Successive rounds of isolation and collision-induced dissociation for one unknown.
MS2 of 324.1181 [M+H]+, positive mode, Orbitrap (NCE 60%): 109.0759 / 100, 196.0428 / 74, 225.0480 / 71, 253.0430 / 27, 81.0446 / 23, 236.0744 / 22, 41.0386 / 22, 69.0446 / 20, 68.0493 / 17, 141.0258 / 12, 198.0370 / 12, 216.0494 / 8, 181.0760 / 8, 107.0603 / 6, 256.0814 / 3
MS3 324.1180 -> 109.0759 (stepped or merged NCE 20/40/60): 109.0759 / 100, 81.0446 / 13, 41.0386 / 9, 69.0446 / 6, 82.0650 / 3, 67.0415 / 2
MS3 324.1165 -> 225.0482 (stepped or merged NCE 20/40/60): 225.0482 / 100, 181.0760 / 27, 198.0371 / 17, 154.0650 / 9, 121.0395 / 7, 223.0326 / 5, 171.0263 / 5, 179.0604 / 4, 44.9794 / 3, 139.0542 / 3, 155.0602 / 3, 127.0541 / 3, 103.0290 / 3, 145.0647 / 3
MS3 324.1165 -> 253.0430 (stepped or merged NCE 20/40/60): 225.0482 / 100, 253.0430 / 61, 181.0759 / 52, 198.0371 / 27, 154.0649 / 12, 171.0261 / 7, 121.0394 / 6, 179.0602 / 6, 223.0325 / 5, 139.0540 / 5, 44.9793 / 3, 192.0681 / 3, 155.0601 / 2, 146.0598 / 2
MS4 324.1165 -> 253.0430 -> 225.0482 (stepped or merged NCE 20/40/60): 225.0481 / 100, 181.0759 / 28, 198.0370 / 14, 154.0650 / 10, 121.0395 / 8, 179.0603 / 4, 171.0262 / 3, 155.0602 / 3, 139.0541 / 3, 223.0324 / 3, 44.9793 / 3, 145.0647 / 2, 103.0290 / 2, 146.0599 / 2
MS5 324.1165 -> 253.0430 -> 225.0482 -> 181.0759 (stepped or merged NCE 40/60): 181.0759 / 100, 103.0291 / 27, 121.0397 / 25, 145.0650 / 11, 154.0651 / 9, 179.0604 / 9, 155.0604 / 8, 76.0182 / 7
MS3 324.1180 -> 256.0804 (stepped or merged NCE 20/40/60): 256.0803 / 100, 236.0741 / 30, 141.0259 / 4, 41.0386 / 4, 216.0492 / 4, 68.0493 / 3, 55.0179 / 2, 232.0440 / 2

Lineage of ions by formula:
C13H13F3N7+ -(C7H4F3N5)-> C6H9N2+
C13H13F3N7+ -(C3H4N2)-> C10H9F3N5+
Chemical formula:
C13H12F3N7
Deduced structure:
FC(F)(F)c1nnc2ccc(N3CC(Cn4ccnc4)C3)nn12
